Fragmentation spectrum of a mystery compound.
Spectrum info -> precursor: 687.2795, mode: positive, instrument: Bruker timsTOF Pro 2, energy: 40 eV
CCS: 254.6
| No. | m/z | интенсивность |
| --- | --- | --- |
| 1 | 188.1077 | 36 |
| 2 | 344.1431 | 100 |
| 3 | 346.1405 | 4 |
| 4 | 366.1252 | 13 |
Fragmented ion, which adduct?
[2M+H]+
Neutral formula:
C18H21N3O2S
Identify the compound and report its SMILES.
CCc1ncc(C(=O)NCc2cccc(N3CCCCC3=O)c2)s1
Compound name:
2-ethyl-N-{[3-(2-oxopiperidin-1-yl)phenyl]methyl}-1,3-thiazole-5-carboxamide
